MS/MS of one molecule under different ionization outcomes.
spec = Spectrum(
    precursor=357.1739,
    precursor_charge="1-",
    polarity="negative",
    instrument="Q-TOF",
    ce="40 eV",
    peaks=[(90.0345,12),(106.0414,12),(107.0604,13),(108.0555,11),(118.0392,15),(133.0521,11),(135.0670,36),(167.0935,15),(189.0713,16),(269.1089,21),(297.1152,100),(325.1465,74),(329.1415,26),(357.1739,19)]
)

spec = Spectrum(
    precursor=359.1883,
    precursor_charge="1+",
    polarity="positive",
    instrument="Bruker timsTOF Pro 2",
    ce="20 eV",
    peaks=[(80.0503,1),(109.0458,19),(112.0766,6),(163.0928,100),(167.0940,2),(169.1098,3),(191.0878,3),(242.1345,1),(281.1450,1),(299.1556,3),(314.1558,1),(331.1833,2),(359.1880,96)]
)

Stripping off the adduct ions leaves 358.1812 from 357.1739 as [M-H]-; 358.1810 from 359.1883 as [M+H]+.
{"formula": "C19H23FN4O2", "fragments": "from the [M-H]- precursor, 329.1415 C17H18FN4O2-; 325.1465 C18H18FN4O-; 297.1152 C16H14FN4O-; 167.0935 C7H11N4O-; 135.0670 C6H7N4-", "smiles": "C1C(OC)C(c2c[nH]nn2)CN1C(=O)C1(Cc2cccc(F)c2)CCC1", "name": "4-[(3S,4S)-1-{1-[(3-fluorophenyl)methyl]cyclobutanecarbonyl}-4-methoxypyrrolidin-3-yl]-1H-1,2,3-triazole"}
